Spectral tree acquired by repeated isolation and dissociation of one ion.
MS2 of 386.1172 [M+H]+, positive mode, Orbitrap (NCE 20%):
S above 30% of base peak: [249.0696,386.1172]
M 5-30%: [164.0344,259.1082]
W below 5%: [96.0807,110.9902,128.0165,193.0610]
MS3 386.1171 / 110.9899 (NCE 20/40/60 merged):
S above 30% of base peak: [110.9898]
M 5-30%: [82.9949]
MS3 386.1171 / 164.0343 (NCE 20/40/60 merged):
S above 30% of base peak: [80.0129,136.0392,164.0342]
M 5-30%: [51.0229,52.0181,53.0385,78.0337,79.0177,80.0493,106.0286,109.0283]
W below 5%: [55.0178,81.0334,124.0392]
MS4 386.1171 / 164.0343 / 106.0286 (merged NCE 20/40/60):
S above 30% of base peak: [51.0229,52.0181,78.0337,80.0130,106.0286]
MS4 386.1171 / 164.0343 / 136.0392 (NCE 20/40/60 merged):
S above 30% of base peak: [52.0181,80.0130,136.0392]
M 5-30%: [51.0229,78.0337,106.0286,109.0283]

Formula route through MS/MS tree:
C19H20N3O4S+, minus C14H17N3O3 gives C5H3OS+
C19H20N3O4S+, minus C11H14N2OS gives C8H6NO3+, minus C2H2O2 gives C6H4NO+
C19H20N3O4S+, minus C11H14N2OS gives C8H6NO3+, minus CO gives C7H6NO2+
1. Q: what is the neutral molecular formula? C19H19N3O4S
2. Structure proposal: O=C(NC1CC2CC1N(C(=O)Nc1ccc3c(c1)OCO3)C2)c1cccs1
